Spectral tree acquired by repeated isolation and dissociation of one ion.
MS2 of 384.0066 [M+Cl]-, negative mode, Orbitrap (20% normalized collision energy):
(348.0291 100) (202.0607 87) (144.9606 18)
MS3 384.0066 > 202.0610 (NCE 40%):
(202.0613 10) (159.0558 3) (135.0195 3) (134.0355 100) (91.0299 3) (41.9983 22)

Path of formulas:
C16H13Cl3N3O2- -(C6H5Cl3)-> C10H8N3O2-
FORMULA: C16H13Cl2N3O2
CLASS: Benzoic acids and derivatives
SMILES: C1CC1C(=O)Nc1cc(NC(=O)c2c(Cl)cccc2Cl)ccn1
